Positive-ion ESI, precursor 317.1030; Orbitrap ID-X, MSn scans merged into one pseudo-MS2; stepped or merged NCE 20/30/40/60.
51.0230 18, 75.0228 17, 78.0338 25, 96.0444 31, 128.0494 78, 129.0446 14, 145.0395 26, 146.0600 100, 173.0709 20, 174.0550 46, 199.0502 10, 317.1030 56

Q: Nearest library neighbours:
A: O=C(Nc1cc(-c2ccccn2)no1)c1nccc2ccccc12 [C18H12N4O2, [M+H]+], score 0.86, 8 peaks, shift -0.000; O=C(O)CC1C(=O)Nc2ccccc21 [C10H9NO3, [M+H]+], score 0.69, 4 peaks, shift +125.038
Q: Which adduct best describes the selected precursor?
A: [M+H]+
Q: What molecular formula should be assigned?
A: C18H12N4O2
Q: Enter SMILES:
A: O=C(Nc1cc(-c2ccccn2)no1)c1ccc2ccccc2n1
Q: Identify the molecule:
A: N-[3-(PYRIDIN-2-YL)-1,2-OXAZOL-5-YL]QUINOLINE-2-CARBOXAMIDE
